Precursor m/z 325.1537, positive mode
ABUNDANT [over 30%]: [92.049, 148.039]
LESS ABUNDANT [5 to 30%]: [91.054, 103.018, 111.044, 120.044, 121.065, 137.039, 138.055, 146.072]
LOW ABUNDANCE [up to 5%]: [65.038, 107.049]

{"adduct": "[M+H]+", "neutral_mass": "324.1474", "formula": "C19H20N2O3", "fragments": "148.039 C8H6NO2+; 120.044 C7H6NO+; 103.018 C7H3O+; 92.049 C6H6N+; 91.054 C7H7+", "diagnostic_ions": "91.054 = benzyl/tropylium", "rdbe": "11", "groups": "amide; methoxy; benzene ring; pyrrolidine", "smiles": "C(N)(=O)c1cccc(C(=O)N2CCCC2c2ccccc2OC)c1", "instrument": "Orbitrap ID-X", "collision_energy": "NCE 60%"}
